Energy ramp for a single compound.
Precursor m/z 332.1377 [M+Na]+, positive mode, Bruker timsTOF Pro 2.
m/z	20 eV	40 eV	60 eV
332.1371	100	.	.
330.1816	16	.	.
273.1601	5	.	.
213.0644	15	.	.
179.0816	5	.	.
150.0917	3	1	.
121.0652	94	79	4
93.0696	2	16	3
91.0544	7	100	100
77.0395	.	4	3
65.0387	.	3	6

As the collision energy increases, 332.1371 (C18H19N3NaO2+) gives way to 91.0544 (C7H7+) as the dominant ion.
{"fragments": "213.0644 C10H10N2NaO2+, 121.0652 C8H9O+, 93.0696 C7H9+, 91.0544 C7H7+", "formula": "C18H19N3O2", "smiles": "NC(=O)c1cccc(CCNC(=O)N2Cc3ccccc3C2)c1"}
